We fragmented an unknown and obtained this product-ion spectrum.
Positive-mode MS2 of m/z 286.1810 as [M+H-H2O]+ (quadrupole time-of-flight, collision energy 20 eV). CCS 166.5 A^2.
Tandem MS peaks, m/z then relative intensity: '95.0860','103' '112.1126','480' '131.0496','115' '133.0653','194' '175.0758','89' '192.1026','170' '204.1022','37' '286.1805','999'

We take [M+H-H2O]+, so the intact neutral weighs 286.1810 + 17.0033 = 303.1843 Da.
12 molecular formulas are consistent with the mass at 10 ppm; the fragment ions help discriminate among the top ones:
C18H25NO3 +2.8 ppm, 100%
C8H23F2N7O3 +4.1 ppm, 82%
C13H26ClN5O +5.6 ppm, 68%
C12H26N5O2P +6.2 ppm, 68%
Most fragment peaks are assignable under C18H25NO3, so it is kept (+2.8 ppm, RDBE 7).
Assign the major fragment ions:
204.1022 C12H14NO2+, loss of C6H10
192.1026 C11H14NO2+, loss of C7H10
175.0758 C11H11O2+, loss of C7H13N
133.0653 C9H9O+, loss of C9H15NO
131.0496 C9H7O+, loss of C9H17NO
112.1126 C7H14N+, loss of C11H10O2
95.0860 C7H11+, loss of C11H13NO2
Here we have 2-(3,4-dihydro-2H-1-benzopyran-4-yl)-N-[(1-hydroxycyclohexyl)methyl]acetamide, C18H25NO3, whose SMILES is O=C(CC1CCOc2ccccc21)NCC1(O)CCCCC1.
